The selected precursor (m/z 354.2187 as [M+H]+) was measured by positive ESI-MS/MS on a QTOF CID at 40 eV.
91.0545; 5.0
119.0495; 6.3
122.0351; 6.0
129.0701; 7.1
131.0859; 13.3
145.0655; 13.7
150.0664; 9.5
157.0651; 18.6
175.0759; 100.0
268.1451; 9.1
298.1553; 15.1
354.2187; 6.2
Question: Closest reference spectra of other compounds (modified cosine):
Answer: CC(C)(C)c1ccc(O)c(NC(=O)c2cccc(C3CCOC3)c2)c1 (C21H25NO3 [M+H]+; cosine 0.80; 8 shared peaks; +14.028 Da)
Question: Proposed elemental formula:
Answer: C21H27N3O2
Question: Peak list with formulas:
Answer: 298.1553 C17H20N3O2+; 268.1451 C16H18N3O+; 175.0759 C11H11O2+; 157.0651 C11H9O+; 150.0664 C7H8N3O+; 145.0655 C10H9O+; 131.0859 C10H11+; 129.0701 C10H9+
Question: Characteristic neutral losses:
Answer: C4H8 (butene) to 298.1553
Question: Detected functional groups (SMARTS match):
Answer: amide, benzene ring, pyrazole
Question: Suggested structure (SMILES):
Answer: C1(c2cccc(C(=O)Nc3cnn(CC(C)C)c3C3CC3)c2)CCOC1
